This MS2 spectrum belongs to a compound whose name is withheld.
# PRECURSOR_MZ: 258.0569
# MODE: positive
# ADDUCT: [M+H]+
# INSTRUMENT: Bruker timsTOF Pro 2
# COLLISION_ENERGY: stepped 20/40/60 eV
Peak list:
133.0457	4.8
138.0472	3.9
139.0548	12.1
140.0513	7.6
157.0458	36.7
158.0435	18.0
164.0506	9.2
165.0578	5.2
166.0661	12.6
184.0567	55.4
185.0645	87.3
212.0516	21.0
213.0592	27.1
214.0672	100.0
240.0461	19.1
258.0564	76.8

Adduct [M+H]+ -> M = 258.0569 - 1.0073 = 257.0496 Da
Q: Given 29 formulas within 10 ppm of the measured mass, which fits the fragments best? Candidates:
C14H8FNO3 +3.1 ppm, 96%
C7H16NO5PS +3.7 ppm, 94%
C6H12FN3O5S +5.7 ppm, 94%
Rather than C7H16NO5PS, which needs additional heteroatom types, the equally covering C14H8FNO3 is selected (+3.1 ppm, RDBE 11).
Peak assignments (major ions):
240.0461 C14H7FNO2+, loss of water (H2O)
214.0672 C13H9FNO+, loss of carbon dioxide (CO2)
213.0592 C13H8FNO+, loss of CHO2
212.0516 C13H7FNO+, loss of formic acid (or H2O + CO) (CH2O2)
185.0645 C12H8FN+, loss of C2HO3
184.0567 C12H7FN+, loss of C2H2O3
165.0578 C12H7N+, loss of C2H2FO3
What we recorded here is 3-(4-fluorophenyl)-2,1-benzoxazole-5-carboxylic acid, with formula C14H8FNO3 and SMILES O=C(O)c1ccc2noc(-c3ccc(F)cc3)c2c1.
